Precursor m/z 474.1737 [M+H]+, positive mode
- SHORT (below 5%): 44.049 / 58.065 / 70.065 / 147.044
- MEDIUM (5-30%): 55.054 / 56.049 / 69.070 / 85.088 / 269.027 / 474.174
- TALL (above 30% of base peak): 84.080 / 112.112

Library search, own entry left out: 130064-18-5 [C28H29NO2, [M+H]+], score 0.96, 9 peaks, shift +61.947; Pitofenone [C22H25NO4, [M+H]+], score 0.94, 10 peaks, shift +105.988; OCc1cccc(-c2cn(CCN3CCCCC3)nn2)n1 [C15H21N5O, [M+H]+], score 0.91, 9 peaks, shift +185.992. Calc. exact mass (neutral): 473.1661. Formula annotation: C28H27NO4S. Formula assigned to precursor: C28H28NO4S+. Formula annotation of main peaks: 112.112 C7H14N+, 85.088 C5H11N+, 84.080 C5H10N+, 69.070 C5H9+, 56.049 C3H6N+. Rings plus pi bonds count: 16. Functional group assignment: ketone; phenol; tertiary amine; benzene ring; piperidine; thiophene. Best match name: raloxifene. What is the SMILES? c1cc2c(C(=O)c3ccc(OCCN4CCCCC4)cc3)c(-c3ccc(O)cc3)sc2cc1O. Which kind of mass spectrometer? Orbitrap ID-X. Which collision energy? NCE 20/45/60 merged.
